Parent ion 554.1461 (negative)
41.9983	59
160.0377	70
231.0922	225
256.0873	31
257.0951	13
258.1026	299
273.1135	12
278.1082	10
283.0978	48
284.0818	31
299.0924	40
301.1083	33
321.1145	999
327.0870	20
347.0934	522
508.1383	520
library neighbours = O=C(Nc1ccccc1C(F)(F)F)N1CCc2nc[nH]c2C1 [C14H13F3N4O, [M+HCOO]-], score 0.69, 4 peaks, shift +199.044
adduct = [M+HCOO]-
formula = C26H19F4N5O2
fragments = 508.1383 C26H18F4N5O2-, 256.0873 C17H10N3-, 231.0922 C16H11N2-, 160.0377 C7H5F3N-, 41.9983 CNO-
rdbe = 18
smiles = Cc1cnc(-c2ccc(-c3ccc(NC(=O)Nc4cccc(C(F)(F)F)c4)cc3F)c3c2C(=O)NC3)[nH]1
instrument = Orbitrap ID-X, MSn scans merged into one pseudo-MS2
collision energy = NCE 15/20/40/60 merged
